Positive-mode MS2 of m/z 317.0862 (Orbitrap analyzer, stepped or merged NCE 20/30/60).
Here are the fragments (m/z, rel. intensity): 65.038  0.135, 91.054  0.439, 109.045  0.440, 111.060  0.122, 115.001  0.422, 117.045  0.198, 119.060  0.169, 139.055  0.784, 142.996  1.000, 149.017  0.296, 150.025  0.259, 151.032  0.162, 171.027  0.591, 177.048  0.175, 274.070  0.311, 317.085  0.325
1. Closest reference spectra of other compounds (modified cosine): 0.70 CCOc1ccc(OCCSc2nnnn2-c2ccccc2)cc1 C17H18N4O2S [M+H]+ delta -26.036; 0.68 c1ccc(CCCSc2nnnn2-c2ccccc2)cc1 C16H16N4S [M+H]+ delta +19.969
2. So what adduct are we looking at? [M+H]+
3. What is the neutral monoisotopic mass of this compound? 316.0794
4. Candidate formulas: C15H13FN4OS (-1.5 ppm), C9H13ClN8O3 (-3.1 ppm), C14H20O4S2 (-4.4 ppm); 32 CHNOPSFCl formulas within 5 ppm
5. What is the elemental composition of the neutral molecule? C15H13FN4OS
6. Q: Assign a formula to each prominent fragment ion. 171.027 C8H8FOS+; 139.055 C8H8FO+; 111.060 C7H8F+; 109.045 C7H6F+; 91.054 C7H7+; 65.038 C5H5+
7. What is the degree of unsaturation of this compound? 11
8. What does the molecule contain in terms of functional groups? thioether; benzene ring; aryl fluoride
9. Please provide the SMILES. Fc1ccccc1OCCSc1nnnn1-c1ccccc1
